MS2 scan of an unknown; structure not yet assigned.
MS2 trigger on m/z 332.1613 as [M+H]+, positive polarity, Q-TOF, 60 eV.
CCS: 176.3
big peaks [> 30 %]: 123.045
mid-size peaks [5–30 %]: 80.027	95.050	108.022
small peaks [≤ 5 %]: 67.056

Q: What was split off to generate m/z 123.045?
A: C10H15N3O2
Q: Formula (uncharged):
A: C17H21N3O4
Q: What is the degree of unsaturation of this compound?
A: 9
Q: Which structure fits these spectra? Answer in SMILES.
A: CCc1occc1C(=O)N1CCOC(C)C1c1nc(C2CC2)no1
